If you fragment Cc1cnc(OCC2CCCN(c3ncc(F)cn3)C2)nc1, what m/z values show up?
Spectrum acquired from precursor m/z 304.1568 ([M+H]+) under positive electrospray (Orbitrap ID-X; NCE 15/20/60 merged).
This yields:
INTENSE (>30%): 140.0616 194.1088
MODERATE (5-30%): 126.0459
FAINT (<5%): 81.0695 152.0617 166.0775 304.1578
